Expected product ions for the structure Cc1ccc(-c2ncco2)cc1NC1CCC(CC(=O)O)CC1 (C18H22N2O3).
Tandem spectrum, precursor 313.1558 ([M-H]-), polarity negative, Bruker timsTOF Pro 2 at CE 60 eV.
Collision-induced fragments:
strong (>30%): 68.0152 [C3H2NO-] 131.0617
medium (5-30%): 132.0453 142.0497 155.0642 [C10H7N2-] 173.0755 [C10H9N2O-]
